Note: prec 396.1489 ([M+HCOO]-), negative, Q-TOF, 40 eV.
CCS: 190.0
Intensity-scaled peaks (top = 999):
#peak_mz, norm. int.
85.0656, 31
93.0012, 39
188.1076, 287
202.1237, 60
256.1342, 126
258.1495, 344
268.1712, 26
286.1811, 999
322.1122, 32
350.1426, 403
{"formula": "C18H25NO4S", "rdbe": "7", "groups": "amide; alcohol; benzene ring", "smiles": "CC1(C(=O)NCC2(O)CCS(=O)(=O)CC2)CCc2ccccc2C1"}
